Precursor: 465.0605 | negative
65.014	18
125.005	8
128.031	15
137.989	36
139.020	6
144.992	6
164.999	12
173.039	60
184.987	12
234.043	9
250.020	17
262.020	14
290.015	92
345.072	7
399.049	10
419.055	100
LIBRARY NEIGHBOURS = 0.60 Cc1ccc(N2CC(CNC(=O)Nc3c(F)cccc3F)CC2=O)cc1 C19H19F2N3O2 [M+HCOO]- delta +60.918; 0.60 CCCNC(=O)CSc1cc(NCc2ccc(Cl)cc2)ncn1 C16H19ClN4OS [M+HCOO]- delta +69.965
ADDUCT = [M+HCOO]-
CANDIDATE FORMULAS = C19H15ClF2N4OS (0.0 ppm), C20H13FN6S2 (-1.0 ppm), C12H19Cl2FN4O7 (+1.9 ppm); 153 CHNOPSFCl formulas within 5 ppm
FORMULA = C19H15ClF2N4OS
FRAGMENTS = 419.055 C19H14ClF2N4OS-; 399.049 C19H13ClFN4OS-
NEUTRAL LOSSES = CH2O2 (formic acid from the adduct) to 419.055
SMILES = O=C(CSc1cc(NCc2ccc(Cl)cc2)ncn1)Nc1cc(F)ccc1F
INSTRUMENT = Orbitrap ID-X
COLLISION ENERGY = merged NCE 15/20/60
